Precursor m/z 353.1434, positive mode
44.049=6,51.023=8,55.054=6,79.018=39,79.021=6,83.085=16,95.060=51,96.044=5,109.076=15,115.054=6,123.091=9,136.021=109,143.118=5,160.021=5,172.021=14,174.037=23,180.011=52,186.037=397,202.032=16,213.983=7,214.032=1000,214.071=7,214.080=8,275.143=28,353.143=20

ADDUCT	[M+H]+
FORMULA	C19H20N4OS
GROUPS	secondary amine; benzene ring; furan; pyrazole; thiazole
SMILES	Cc1[nH]ncc1CCCNCc1ccc(-c2nc3ccccc3s2)o1
INSTRUMENT	Orbitrap ID-X
COLLISION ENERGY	stepped or merged NCE 20/30/60
